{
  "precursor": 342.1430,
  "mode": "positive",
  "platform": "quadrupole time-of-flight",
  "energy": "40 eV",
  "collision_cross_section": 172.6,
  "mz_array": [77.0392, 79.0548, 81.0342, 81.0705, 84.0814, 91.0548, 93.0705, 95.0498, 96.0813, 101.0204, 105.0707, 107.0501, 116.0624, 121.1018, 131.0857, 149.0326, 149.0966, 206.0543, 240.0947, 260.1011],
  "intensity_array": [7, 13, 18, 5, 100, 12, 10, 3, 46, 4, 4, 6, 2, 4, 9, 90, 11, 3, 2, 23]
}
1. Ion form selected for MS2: [M+H]+
2. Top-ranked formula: C16H18F3N3O2
3. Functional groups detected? amide; furan; pyrazole; trifluoromethyl
4. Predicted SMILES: O=C(Cn1ccc(C(F)(F)F)n1)N1CCCCCC1c1ccco1
